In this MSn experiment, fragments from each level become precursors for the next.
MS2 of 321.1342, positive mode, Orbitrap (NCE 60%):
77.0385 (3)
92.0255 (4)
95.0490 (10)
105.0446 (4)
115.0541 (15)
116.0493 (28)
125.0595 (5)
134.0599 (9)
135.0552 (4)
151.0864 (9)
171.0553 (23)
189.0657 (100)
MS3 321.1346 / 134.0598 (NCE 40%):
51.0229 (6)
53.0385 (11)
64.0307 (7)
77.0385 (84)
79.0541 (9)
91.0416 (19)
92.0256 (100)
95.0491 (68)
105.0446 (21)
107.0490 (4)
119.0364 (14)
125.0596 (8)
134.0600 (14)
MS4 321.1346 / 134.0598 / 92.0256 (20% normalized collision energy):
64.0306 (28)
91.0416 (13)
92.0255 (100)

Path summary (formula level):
C18H17N4O2+, minus C10H9N3O gives C8H8NO+, minus C2H4N gives C6H4O+
Adduct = [M+H]+
Formula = C18H16N4O2
Smiles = COc1ccc(C=NNC(=O)c2cc(-c3ccccc3)n[nH]2)cc1
Name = 5-Phenyl-2H-pyrazole-3-carboxylic acid (4-methoxy-benzylidene)-hydrazide
